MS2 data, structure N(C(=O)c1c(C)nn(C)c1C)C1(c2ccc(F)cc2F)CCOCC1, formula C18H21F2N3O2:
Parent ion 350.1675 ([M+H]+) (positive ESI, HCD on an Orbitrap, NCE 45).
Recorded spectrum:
INTENSE [30-100%] at m/z 111.0917 [C6H11N2+] 154.0976 [C7H12N3O+] 137.0710 [C7H9N2O+].
MODERATE [5-30%] at m/z 127.0354 [C7H5F2+] 167.0669 [C10H9F2+] 153.0511 [C9H7F2+].
FAINT [0-5%] at m/z 141.0511 [C8H7F2+] 70.0651 [C4H8N+].
